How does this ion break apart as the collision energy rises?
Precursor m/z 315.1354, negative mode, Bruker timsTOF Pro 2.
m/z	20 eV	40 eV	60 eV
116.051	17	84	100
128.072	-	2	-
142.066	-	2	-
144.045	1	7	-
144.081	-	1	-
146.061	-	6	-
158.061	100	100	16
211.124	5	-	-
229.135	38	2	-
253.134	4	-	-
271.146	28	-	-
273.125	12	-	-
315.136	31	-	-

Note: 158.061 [C10H8NO-] is the top peak at low CE, replaced by 116.051 [C8H6N-] once the energy is high.
1. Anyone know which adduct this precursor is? [M-H]-
2. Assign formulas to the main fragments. 273.125 C15H17N2O3-, 271.146 C16H19N2O2-, 229.135 C14H17N2O-, 158.061 C10H8NO-, 116.051 C8H6N-
3. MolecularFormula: C17H20N2O4
4. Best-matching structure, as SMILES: CC(=O)N1c2ccccc2CC1C(=O)N(CC(=O)O)CC1CC1
